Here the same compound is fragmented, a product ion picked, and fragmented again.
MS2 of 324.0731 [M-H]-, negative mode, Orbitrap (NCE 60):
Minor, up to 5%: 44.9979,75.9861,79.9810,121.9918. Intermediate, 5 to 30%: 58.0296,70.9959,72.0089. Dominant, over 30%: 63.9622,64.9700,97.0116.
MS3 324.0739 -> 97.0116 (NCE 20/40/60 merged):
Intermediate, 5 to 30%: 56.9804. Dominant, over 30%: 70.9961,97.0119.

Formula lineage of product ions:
C15H18NO3S2- -(C10H13NO3S)-> C5H5S-
Molecular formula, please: C15H19NO3S2. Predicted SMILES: Cc1ccsc1C(O)CNS(=O)(=O)CCc1ccccc1.
